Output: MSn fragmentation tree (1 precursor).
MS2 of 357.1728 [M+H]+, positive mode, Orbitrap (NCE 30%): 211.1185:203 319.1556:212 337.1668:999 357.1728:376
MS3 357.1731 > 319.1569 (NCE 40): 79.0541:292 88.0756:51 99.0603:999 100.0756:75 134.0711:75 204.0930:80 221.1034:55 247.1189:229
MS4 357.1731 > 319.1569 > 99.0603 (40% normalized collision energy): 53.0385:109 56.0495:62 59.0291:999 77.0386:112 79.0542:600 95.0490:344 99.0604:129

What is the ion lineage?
C16H23F2N4O3+ -(FH3O)-> C16H20FN4O2+ -(C10H12N4O2)-> C6H8F+
{"formula": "C16H22F2N4O3", "smiles": "O=C(Nc1ccn(CC(=O)N2CCOCC2)n1)C1CCC(F)(F)CC1"}
